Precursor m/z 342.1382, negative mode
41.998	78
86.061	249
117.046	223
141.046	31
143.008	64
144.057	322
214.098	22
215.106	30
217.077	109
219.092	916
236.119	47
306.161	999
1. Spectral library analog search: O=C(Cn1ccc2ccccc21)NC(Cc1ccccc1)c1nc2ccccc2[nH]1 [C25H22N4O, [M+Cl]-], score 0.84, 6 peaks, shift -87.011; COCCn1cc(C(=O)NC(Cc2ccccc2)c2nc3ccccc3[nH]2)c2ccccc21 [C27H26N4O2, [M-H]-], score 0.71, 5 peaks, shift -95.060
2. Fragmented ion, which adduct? [M+Cl]-
3. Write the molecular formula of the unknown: C19H21N3O
4. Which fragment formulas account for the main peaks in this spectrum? 306.161 C19H20N3O-; 236.119 C15H14N3-; 219.092 C15H11N2-; 217.077 C15H9N2-; 144.057 C8H6N3-; 117.046 C7H5N2-; 86.061 C4H8NO-; 41.998 CNO-
5. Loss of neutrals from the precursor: ClH (hydrogen chloride) to 306.161
6. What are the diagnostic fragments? 41.998 = cyanate
7. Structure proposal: CC(C)C(=O)NC(Cc1ccccc1)c1nc2ccccc2[nH]1
8. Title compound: N-[1-(1H-benzimidazol-2-yl)-2-phenylethyl]-2-methylpropanamide
9. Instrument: Orbitrap ID-X, MSn scans merged into one pseudo-MS2
10. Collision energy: merged NCE 15/20/40/60
